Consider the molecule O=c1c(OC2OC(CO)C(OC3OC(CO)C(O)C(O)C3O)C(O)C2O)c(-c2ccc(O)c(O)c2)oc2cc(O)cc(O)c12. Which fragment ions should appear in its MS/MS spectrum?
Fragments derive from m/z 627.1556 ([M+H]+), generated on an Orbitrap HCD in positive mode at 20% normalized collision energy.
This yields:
Weak: m/z 127.0384 [C6H7O3+] 163.0597 [C6H11O5+]
Medium: m/z 85.0280 [C4H5O2+] 145.0491 [C6H9O4+]
Strong: m/z 303.0500 [C15H11O7+]
